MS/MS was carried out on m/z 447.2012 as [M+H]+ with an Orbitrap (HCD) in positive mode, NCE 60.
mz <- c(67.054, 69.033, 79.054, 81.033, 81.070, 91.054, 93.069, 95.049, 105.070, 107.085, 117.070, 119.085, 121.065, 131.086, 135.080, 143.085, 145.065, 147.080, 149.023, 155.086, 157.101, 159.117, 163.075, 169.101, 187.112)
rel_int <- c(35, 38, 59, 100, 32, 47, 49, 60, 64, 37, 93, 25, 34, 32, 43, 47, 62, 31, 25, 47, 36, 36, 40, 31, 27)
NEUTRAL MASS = 446.1941
FORMULA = C24H30O8
FRAGMENTS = 145.065 C10H9O+; 143.085 C11H11+; 117.070 C9H9+; 105.070 C8H9+; 95.049 C6H7O+; 93.069 C7H9+; 81.033 C5H5O+; 79.054 C6H7+
CLASS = Dicarboxylic acids and derivatives
GROUPS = ester, ketone, furan, epoxide
SMILES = C12(COC(C)=O)C(=O)CC(C)C3(CC(c4ccoc4)OC3OC(C)=O)C1CCCC21CO1
NAME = Gnaphalidin
